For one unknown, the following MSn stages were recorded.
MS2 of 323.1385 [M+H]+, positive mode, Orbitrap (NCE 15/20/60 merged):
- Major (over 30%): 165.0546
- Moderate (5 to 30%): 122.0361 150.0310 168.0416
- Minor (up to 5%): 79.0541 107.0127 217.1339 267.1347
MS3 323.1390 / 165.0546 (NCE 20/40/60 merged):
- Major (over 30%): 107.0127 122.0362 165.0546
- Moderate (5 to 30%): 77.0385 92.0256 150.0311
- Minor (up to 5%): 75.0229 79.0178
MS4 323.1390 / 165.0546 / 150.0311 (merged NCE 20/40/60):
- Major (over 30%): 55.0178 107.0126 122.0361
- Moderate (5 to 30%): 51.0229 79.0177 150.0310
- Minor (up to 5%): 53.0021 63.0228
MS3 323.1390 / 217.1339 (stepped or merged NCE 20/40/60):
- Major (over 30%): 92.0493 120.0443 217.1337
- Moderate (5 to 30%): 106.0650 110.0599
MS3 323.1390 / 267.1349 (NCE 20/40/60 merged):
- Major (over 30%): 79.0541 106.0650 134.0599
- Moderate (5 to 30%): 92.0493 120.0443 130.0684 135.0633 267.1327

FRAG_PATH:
C19H19N2O3+, minus C10H10N2 gives C9H9O3+, minus CH3 gives C8H6O3+
FORMULA	C19H18N2O3
SMILES	c1ccc(NC(=O)c2c(OC)cccc2OC)c(-n2cccc2)c1
